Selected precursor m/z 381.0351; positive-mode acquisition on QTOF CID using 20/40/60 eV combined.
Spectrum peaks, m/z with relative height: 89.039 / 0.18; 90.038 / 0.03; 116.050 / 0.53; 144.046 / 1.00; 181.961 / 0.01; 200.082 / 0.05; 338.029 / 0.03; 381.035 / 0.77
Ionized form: [M+H]+. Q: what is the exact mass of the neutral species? 380.0273. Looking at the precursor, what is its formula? C18H14BrN4O+. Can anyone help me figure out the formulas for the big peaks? 144.046 C9H6NO+, 116.050 C8H6N+, 89.039 C7H5+. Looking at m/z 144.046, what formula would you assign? C9H6NO+. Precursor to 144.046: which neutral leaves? C9H8BrN3. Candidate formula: C18H13BrN4O. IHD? 14. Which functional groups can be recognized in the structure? amide; nitrile; benzene ring; pyrazole; aryl bromide. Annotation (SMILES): N#CCc1cccc(C(=O)Nc2cnn(-c3ccccc3Br)c2)c1.
